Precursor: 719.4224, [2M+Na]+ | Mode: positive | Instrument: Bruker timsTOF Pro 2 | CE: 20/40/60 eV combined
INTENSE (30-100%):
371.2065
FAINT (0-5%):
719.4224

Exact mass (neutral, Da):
348.2161
What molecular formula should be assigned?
C18H28N4O3
What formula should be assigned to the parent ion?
C36H56N8NaO6+
MS2 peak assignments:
371.2065 C18H28N4NaO3+
